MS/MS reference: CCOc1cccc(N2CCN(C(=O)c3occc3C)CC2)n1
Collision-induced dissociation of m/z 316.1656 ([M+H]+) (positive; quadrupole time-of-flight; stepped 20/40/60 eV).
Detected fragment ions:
#Peak m/z	Abundance	label
316.167	0.634	C17H22N3O3+
288.135	0.026	C15H18N3O3+
234.124	0.109	C12H16N3O2+
206.093	0.025	C10H12N3O2+
152.071	0.089	C8H10NO2+
137.072	0.028	C7H9N2O+
109.029	1.000	C6H5O2+
81.034	0.024	C5H5O+
Collision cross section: 175.4
